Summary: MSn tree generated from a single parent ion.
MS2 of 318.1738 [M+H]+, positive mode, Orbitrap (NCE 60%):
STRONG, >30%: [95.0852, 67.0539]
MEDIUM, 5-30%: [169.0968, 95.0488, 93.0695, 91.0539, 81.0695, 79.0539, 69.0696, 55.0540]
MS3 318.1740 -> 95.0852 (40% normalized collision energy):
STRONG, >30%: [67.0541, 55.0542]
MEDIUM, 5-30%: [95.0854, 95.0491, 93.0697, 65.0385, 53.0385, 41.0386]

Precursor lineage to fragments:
C15H28NO4S+ -(C8H17NO4S)-> C7H11+
formula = C15H27NO4S
smiles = C1COCCC12CCCC2NS(=O)(=O)CCC1CCOC1
